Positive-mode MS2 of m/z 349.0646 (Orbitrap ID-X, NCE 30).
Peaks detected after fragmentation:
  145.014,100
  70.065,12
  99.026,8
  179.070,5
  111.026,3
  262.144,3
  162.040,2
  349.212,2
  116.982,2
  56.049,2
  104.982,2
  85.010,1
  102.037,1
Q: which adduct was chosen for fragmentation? [M+H-H2O]+
Precursor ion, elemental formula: C14H16F3N2OS2+
Interpreted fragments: 145.014 C6H9S2+; 111.026 C6H7S+; 99.026 C5H7S+; 70.065 C4H8N+
MolecularFormula: C14H17F3N2O2S2
Output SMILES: O=C(NCC1(O)CSCCSC1)Nc1ccc(C(F)(F)F)cc1
